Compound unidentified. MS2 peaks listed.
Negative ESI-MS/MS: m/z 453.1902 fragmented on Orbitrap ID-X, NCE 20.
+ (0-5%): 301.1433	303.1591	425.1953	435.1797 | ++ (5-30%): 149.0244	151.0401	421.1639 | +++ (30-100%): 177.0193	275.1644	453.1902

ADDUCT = [M-H]-
NEUTRAL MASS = 454.1992
FORMULA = C26H30O7
SMILES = C=C(C)C(CC=C(C)C)Cc1c(O)cc(OC)c2c1OC(c1ccc(O)cc1O)C(O)C2=O
NAME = Kushenol I
MAIN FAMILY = Fabaceae
